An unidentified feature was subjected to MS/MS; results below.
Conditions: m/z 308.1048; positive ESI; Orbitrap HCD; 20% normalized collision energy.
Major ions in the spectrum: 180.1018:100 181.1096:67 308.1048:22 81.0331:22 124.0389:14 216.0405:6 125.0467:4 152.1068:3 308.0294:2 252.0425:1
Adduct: [M+H]+
Formula: C16H18ClNO3
Groups: amide, benzene ring, furan, aryl chloride
Smiles: c1(C(=O)NC(C)CC)ccc(COc2ccc(Cl)cc2)o1
